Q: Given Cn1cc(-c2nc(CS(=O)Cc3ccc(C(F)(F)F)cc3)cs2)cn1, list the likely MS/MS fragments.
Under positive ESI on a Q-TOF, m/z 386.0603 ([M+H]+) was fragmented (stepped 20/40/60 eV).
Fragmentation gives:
179.052:100 178.044:43[C8H8N3S+] 108.056:22 70.995:8 227.019:6 386.061:6[C16H15F3N3OS2+] 181.048:5 164.028:3[C7H6N3S+]
CCS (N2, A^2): 172.4
